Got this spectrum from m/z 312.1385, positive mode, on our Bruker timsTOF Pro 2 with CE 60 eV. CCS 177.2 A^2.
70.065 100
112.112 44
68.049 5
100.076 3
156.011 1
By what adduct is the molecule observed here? [M+H]+. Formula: C14H21N3O3S. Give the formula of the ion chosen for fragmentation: C14H22N3O3S+. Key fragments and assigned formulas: 112.112 C7H14N+; 70.065 C4H8N+; 68.049 C4H6N+. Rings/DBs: 6. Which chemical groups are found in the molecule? carboxylic acid, amide, tertiary amine, pyrrolidine, thiazole. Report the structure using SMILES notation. Cc1nc(CNC(=O)C2CCCN2C(C)C)sc1C(=O)O.
